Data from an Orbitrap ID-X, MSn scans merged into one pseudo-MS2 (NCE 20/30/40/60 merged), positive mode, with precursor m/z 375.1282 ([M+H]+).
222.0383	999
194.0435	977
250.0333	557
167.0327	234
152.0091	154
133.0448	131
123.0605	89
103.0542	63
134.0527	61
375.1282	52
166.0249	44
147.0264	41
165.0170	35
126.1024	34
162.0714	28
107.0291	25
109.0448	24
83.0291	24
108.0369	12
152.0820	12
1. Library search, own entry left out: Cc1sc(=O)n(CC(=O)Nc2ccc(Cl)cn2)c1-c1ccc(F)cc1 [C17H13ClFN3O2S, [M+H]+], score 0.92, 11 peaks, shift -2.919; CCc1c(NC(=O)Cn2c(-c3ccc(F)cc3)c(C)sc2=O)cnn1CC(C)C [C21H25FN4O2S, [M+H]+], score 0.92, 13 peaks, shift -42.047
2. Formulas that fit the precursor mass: C10H20F6N4O2S (-0.5 ppm), C18H19FN4O2S (-0.9 ppm), C9H21F2N8O2PS (-1.2 ppm), C20H23ClN2OS (-2.8 ppm), C20H20ClFN2O2 (+3.2 ppm); 60 CHNOPSFCl formulas within 5 ppm
3. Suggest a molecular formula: C18H19FN4O2S
4. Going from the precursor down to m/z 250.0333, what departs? C6H11N3
5. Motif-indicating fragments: 109.0448 = fluorobenzyl
6. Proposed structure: CCc1nn(C)cc1NC(=O)Cn1c(-c2ccc(F)cc2)c(C)sc1=O
